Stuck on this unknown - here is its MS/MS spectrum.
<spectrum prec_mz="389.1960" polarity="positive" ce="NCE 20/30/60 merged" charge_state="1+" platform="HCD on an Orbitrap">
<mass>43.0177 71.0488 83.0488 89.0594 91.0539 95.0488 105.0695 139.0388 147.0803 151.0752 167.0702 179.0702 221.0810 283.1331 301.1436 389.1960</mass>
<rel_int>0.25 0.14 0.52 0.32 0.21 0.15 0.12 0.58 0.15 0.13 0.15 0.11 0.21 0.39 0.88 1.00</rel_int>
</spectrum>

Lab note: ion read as [M+H]+, so M = 389.1960 - 1.0073 = 388.1887 Da.
Note: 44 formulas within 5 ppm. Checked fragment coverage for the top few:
C22H28O6 +0.3 ppm, 100%
C15H28N6O4S -1.4 ppm, 100%
C16H29N4O5P +3.0 ppm, 100%
C15H25FN6O5 +4.3 ppm, 100%
Tie-break: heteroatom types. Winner C22H28O6 (+0.3 ppm, RDBE 9); runner-up C15H28N6O4S needs more element kinds.
MS2 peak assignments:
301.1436 C18H21O4+, loss of C4H8O2
283.1331 C18H19O3+, loss of C4H10O3
139.0388 C7H7O3+, loss of C15H22O3
91.0539 C7H7+, loss of C15H22O6
89.0594 C4H9O2+, loss of C18H20O4
83.0488 C5H7O+, loss of C17H22O5
43.0177 C2H3O+, loss of C20H26O5
Q: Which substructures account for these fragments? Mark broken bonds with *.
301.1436 *C(O)C(*)(C)C=CC=CC=CC=Cc1oc(=O)cc(OC)c1C
139.0388 *c1oc(=O)cc(OC)c1C
89.0594 *OC(C)C(*)(C)O
Top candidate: 7-desmethylcitreoviridin, C22H28O6, SMILES OC1(C)C(C)OC(C)(C=CC=CC=CC=Cc2oc(=O)cc(OC)c2C)C1O
Pathway/superclass/class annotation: Polyketides / Linear polyketides / Linear polyenes
